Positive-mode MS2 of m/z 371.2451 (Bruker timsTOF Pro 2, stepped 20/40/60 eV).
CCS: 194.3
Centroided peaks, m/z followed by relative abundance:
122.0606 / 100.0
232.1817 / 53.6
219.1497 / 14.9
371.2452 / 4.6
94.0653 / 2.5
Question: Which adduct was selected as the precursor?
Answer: [M+H]+
Question: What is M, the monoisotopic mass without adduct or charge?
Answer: 370.2369
Question: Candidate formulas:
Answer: C21H30N4O2 (+2.6 ppm), C17H35FO7 (+3.1 ppm), C26H30N2 (-8.3 ppm), C15H35FN4O3S (-9.6 ppm), C21H35FO2S (+9.8 ppm); 36 CHNOPSFCl formulas within 10 ppm
Question: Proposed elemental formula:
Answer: C21H30N4O2
Question: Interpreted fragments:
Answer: 232.1817 C14H22N3+; 219.1497 C13H19N2O+; 122.0606 C7H8NO+
Question: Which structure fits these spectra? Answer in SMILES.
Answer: Cc1c(C(=O)N(C)CC2CCCCN2C(=O)c2ccn(C)c2C)ccn1C
